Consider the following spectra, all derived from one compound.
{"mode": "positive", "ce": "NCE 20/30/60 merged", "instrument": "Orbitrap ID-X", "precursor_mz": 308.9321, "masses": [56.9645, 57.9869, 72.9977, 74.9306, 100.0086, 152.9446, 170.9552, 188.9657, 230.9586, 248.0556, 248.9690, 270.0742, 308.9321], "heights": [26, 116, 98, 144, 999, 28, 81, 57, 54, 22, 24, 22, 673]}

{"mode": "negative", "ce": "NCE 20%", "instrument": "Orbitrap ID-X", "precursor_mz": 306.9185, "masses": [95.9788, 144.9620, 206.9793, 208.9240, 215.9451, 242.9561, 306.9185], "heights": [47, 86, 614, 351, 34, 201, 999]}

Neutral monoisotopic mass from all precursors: 307.9248 from 308.9321 as [M+H]+, 307.9258 from 306.9185 as [M-H]-.
1. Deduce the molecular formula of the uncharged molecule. C9H6Cl2N2O2S2
2. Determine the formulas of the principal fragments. from the [M+H]+ precursor, 100.0086 C3H4N2S+
3. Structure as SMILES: O=S(=O)(Nc1nccs1)c1cc(Cl)ccc1Cl
